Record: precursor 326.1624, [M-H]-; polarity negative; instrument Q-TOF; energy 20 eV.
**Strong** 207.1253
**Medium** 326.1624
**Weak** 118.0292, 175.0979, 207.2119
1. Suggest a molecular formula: C17H21N5O2
2. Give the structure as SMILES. COC1CC(c2nc(C3CC3)n[nH]2)N(C(=O)Cc2cccnc2)C1
